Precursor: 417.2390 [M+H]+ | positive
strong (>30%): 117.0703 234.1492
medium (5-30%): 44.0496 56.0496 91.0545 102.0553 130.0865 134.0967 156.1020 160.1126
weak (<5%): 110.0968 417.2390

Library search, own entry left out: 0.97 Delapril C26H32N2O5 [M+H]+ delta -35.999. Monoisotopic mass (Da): 416.2311. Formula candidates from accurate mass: C23H32N2O5 (+1.4 ppm), C24H28N6O (-1.8 ppm), C12H31F2N10O2P (-4.8 ppm); 41 CHNOPSFCl formulas within 5 ppm. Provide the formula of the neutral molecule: C23H32N2O5. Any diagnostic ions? 91.0545 = benzyl/tropylium. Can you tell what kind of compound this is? Amino acids, peptides, and analogues. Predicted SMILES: CCOC(=O)C(CCc1ccccc1)NC(C)C(=O)N1C(C(=O)O)CC2CCCC21. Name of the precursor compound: Ramipril (Altace). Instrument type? Orbitrap ID-X. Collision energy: merged NCE 20/30/60.
